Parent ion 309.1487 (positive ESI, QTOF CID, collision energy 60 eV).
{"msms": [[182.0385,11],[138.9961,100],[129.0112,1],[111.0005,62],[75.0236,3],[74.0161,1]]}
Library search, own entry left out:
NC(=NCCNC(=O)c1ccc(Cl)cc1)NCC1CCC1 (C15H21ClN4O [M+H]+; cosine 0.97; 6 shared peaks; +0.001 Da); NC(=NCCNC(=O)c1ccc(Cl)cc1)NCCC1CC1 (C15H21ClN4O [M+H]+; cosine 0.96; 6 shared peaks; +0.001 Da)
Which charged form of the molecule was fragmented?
[M+H]+
Neutral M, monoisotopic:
308.1404
Formula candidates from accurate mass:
C15H21ClN4O (+3.4 ppm), C14H21N4O2P (+3.9 ppm), C8H15F3N10 (-6.2 ppm), C12H25ClN4OS (-7.6 ppm); 37 CHNOPSFCl formulas within 10 ppm
Anyone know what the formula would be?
C15H21ClN4O
Which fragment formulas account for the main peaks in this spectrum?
182.0385 C9H9ClNO+, 138.9961 C7H4ClO+, 111.0005 C6H4Cl+
Please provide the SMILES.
CC(NC(N)=NCCNC(=O)c1ccc(Cl)cc1)C1CC1
Compound:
N-[2-({amino[(1-cyclopropylethyl)amino]methylidene}amino)ethyl]-4-chlorobenzamide
